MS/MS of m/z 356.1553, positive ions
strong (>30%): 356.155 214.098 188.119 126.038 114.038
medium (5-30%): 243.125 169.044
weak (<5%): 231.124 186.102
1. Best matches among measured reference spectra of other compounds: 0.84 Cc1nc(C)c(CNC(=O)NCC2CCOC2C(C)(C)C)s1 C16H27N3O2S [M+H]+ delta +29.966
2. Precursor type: [M+H]+
3. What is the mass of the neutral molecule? 355.1467
4. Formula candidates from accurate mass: C12H23F2N5O3S (-2.7 ppm), C18H21N5OS (+3.8 ppm), C13H27FN3O3PS (-4.1 ppm), C9H22ClF4N7O (-8.5 ppm), C10H20ClF2N9O (+9.2 ppm); 58 CHNOPSFCl formulas within 10 ppm
5. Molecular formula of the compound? C18H21N5OS
6. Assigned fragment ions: 243.125 C13H15N4O+, 231.124 C12H15N4O+, 214.098 C12H12N3O+, 188.119 C11H14N3+, 169.044 C7H9N2OS+, 126.038 C6H8NS+, 114.038 C5H8NS+
7. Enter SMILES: c1cccc(C#N)c1N1CCN(C(=O)NCc2sc(C)nc2C)CC1
8. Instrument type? Bruker timsTOF Pro 2
9. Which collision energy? 20 eV
